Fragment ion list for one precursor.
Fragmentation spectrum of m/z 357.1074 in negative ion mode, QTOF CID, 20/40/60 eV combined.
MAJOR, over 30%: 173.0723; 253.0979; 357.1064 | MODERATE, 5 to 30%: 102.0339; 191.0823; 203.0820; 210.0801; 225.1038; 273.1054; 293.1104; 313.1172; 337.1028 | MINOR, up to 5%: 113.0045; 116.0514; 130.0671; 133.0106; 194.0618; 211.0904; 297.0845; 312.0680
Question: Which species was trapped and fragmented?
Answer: [M-H]-
Question: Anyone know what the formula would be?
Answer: C16H17F3N2O4
Question: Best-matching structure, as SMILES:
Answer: CC(=O)NCc1ccc(C(=O)N2CC(C(=O)O)C(C(F)(F)F)C2)cc1
